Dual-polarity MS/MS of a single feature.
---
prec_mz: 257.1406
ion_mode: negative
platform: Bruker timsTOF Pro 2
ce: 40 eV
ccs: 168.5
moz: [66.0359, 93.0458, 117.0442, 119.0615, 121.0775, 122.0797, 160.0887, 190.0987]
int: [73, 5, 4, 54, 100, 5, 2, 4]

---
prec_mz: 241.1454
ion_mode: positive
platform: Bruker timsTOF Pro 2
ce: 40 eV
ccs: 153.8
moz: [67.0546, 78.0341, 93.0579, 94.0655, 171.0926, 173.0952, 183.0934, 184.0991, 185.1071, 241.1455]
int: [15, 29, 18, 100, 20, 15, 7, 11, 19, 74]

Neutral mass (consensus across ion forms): 258.1479 from 257.1406 as [M-H]-, 258.1487 from 241.1454 as [M+H-H2O]+
{"formula": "C14H18N4O", "fragments": "from the [M-H]- precursor, 190.0987 C10H12N3O-, 121.0775 C7H9N2-, 119.0615 C7H7N2-, 93.0458 C5H5N2-, 66.0359 C4H4N-", "name": "N-[2-(1H-pyrrol-1-yl)ethyl]-4,5,6,7-tetrahydro-2H-indazole-3-carboxamide", "smiles": "O=C(NCCn1cccc1)c1[nH]nc2c1CCCC2"}
